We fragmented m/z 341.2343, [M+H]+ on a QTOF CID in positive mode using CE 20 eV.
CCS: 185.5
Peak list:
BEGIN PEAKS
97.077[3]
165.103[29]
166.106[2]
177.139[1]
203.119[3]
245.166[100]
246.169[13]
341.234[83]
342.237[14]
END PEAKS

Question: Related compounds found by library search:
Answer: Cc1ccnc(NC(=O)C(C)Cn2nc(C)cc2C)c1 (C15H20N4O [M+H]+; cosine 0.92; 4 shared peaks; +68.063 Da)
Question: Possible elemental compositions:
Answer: C20H28N4O (+2.1 ppm), C16H33FO6 (+2.7 ppm), C20H36S2 (+3.5 ppm), C14H30F2N4O3 (-4.6 ppm); 20 CHNOPSFCl formulas within 10 ppm
Question: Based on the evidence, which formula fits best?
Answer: C20H28N4O
Question: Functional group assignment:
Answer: amide; pyridine; pyrazole
Question: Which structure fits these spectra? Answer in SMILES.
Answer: Cc1cc(C)n(C(C)CC(=O)N2CCCCCC2c2ccncc2)n1
Question: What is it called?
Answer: 3-(3,5-dimethyl-1H-pyrazol-1-yl)-1-[2-(pyridin-4-yl)azepan-1-yl]butan-1-one
